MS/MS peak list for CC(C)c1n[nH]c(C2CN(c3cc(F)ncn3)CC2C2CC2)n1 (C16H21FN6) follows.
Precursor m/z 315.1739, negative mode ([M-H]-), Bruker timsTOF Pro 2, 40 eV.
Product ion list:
mz,intensity,formula
112.032,7,C4H3FN3-
123.081,17,
149.095,3,
174.104,49,C10H12N3-
178.079,4,C9H9FN3-
188.119,19,C11H14N3-
190.135,100,C11H16N3-
299.138,3,
315.174,17,C16H20FN6-
CCS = 180.1
